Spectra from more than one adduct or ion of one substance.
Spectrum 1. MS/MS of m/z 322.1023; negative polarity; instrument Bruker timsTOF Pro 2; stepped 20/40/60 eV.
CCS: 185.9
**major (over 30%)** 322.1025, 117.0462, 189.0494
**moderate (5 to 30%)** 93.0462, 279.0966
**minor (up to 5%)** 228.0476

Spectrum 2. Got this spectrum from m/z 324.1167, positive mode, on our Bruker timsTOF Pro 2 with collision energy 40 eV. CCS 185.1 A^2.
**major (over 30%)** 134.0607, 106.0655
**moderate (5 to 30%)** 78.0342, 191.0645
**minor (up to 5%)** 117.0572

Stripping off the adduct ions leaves 323.1096 from 322.1023 as [M-H]-, 323.1094 from 324.1167 as [M+H]+.
Top-ranked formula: C18H17N3OS. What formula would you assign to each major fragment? from the [M-H]- precursor, 189.0494 C10H9N2S-. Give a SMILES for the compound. Cc1csc(-c2ccc(NC(=O)CCc3ccccn3)cc2)n1.
